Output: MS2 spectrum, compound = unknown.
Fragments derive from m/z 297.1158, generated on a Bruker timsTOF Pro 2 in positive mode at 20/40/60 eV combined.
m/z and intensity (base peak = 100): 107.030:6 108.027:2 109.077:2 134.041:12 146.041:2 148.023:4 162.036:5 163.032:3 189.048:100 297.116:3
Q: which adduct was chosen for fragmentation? [M+H]+
Best-fit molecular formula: C16H13FN4O
Give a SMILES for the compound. Cc1ncccc1NC(=O)c1cc(F)ccc1-n1cccn1
